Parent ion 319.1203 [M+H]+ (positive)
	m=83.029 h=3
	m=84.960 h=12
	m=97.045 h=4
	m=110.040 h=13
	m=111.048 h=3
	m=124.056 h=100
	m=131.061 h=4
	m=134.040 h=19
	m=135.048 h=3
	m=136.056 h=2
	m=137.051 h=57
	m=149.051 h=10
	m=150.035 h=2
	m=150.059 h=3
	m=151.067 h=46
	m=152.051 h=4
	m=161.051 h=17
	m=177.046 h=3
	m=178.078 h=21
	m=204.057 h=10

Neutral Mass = 318.1128
Formula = C15H15FN4O3
Smiles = O=C(Nc1ccnn1-c1ccc(F)cc1)NC1CC(C(=O)O)C1
Instrument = Orbitrap ID-X
Collision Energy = NCE 60%
